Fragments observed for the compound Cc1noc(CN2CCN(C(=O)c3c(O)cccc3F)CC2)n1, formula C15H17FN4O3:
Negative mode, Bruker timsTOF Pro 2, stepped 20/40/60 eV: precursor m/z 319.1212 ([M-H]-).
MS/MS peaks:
Tall, over 30%: 319.123 [C15H16FN4O3-]	235.090 [C12H12FN2O2-]	111.026 [C6H4FO-]
Medium, 5 to 30%: 91.019 [C6H3O-]	223.090 [C11H12FN2O2-]
Short, up to 5%: 236.088	180.046
CCS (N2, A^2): 178.7
